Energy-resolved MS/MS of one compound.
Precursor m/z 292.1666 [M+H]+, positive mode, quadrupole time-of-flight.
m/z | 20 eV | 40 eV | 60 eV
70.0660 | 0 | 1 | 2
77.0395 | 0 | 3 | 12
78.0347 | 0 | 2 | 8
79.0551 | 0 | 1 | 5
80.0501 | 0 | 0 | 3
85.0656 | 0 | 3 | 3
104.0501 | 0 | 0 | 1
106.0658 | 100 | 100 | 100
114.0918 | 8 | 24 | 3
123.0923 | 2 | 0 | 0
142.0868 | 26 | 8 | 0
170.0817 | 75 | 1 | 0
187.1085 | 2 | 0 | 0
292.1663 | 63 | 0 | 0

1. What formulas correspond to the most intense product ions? 170.0817 C8H12NO3+, 142.0868 C7H12NO2+, 114.0918 C6H12NO+, 106.0658 C7H8N+, 77.0395 C6H5+
2. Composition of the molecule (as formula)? C15H21N3O3
3. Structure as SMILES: O=C(CN1CCCCC(O)C1=O)NCCc1ccncc1
